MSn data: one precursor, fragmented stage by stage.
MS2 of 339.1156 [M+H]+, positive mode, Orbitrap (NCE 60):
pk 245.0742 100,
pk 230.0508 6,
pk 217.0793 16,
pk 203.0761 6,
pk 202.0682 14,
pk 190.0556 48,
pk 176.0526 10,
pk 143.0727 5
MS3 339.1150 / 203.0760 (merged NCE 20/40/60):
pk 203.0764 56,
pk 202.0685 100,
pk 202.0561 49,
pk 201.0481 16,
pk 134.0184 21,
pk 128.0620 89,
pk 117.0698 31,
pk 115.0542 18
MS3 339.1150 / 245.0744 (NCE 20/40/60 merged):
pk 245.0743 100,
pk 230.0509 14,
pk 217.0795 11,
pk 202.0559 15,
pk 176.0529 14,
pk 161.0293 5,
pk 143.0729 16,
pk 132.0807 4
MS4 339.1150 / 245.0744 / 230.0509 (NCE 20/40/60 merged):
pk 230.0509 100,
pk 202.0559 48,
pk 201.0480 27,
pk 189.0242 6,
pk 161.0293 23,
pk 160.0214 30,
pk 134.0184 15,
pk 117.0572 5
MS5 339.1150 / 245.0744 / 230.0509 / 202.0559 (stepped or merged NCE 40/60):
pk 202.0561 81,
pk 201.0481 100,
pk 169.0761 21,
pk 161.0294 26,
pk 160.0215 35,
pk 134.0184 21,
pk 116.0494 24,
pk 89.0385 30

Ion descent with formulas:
C19H19N2O2S+, minus C6H6O gives C13H13N2OS+, minus CH3 gives C12H10N2OS+, minus CO gives C11H10N2S+
{"formula": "C19H18N2O2S", "smiles": "Cc1nc(-c2ccc(NC(=O)C(C)Oc3ccccc3)cc2)cs1"}
